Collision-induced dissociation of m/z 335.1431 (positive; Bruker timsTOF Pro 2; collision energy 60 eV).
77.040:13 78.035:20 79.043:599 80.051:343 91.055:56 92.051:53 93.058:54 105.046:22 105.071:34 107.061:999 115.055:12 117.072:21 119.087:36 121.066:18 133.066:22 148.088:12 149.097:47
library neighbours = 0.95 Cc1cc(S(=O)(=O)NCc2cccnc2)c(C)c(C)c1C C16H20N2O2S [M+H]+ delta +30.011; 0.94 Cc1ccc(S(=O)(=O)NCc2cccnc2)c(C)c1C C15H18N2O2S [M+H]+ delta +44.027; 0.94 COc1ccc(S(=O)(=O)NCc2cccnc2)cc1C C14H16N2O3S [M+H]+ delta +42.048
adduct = [M+H]+
neutral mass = 334.1351
formula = C17H22N2O3S
fragments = 107.061 C6H7N2+; 93.058 C6H7N+; 91.055 C7H7+; 80.051 C5H6N+; 79.043 C5H5N+
name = 4-methoxy-2-methyl-5-(propan-2-yl)-N-[(pyridin-3-yl)methyl]benzene-1-sulfonamide
smiles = COc1cc(C)c(S(=O)(=O)NCc2cccnc2)cc1C(C)C
